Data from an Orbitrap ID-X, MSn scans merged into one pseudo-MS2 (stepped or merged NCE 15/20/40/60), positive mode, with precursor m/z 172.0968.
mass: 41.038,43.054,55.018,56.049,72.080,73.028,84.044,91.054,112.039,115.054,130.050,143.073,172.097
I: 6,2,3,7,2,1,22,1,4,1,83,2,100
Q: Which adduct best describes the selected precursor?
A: [M+H]+
Q: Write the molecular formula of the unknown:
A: C8H13NO3
Q: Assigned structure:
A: CC(C)N1CC(C(=O)O)CC1=O
